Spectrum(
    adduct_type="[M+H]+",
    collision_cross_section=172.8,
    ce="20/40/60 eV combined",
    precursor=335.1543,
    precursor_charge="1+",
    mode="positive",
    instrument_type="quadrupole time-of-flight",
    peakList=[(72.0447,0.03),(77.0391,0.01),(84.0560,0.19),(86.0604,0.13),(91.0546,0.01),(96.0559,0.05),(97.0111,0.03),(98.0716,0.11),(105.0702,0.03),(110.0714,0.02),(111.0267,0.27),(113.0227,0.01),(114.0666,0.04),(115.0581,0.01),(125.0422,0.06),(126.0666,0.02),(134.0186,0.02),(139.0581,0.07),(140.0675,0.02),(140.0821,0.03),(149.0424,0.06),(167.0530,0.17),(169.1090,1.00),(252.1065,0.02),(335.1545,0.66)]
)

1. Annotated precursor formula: C16H23N4O2S+
2. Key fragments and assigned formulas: 169.1090 C7H13N4O+, 167.0530 C9H11OS+, 111.0267 C6H7S+, 86.0604 C4H8NO+, 84.0560 C3H6N3+
3. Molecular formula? C16H22N4O2S
4. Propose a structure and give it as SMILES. Cc1ccc(CCCC(=O)N2CCOC(c3nncn3C)C2)s1
